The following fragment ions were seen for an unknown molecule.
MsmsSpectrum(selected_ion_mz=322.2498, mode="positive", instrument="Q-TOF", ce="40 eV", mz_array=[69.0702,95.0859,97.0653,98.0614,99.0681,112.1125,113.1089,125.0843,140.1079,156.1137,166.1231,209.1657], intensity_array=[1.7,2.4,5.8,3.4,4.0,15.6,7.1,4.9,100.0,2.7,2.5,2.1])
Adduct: [M+H]+
Neutral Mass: 321.2416
Precursor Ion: C18H32N3O2+
Fragments: 140.1079 C8H14NO+, 125.0843 C7H11NO+, 113.1089 C6H13N2+, 112.1125 C7H14N+, 99.0681 C5H9NO+, 98.0614 C5H8NO+, 97.0653 C6H9O+
Formula: C18H31N3O2
Rdbe: 5
Groups: amide; tertiary amine; piperazine
Name: 2-cyclopropyl-N-{2-[4-(2-cyclopropylpropanoyl)piperazin-1-yl]ethyl}propanamide
Smiles: CC(C(=O)NCCN1CCN(C(=O)C(C)C2CC2)CC1)C1CC1
